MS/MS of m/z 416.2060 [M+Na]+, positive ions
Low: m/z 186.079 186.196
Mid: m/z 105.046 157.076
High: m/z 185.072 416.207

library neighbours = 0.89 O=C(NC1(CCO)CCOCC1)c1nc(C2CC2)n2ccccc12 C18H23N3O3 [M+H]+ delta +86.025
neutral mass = 393.2165
formula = C22H27N5O2
fragments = 185.072 C11H9N2O+, 157.076 C10H9N2+, 105.046 C6H5N2+
smiles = CC(C)c1nc(C2CCCCCN2C(=O)c2nc(C3CC3)n3ccccc23)no1
name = 1-{3-cyclopropylimidazo[1,5-a]pyridine-1-carbonyl}-2-[5-(propan-2-yl)-1,2,4-oxadiazol-3-yl]azepane
instrument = Bruker timsTOF Pro 2
collision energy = stepped 20/40/60 eV
ccs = 207.1
